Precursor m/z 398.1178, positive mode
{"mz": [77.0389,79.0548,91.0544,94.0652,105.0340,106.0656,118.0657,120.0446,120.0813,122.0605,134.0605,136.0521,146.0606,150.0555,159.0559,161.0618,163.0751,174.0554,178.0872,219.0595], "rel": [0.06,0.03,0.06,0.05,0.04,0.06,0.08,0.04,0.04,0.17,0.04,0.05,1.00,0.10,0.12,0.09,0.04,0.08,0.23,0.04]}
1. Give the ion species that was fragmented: [M+H]+
2. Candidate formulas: C20H19N3O4S (+2.3 ppm), C11H18F2N7O5P (+7.6 ppm), C12H26F2NO7PS (-7.7 ppm), C12H18F3N7O3S (-9.7 ppm); 164 CHNOPSFCl formulas within 10 ppm
3. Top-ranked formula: C20H19N3O4S
4. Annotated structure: CC(Sc1nc2ccccc2c(=O)n1C)C(=O)Nc1ccc2c(c1)OCCO2
5. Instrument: Bruker timsTOF Pro 2
6. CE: 60 eV
7. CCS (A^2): 194.6
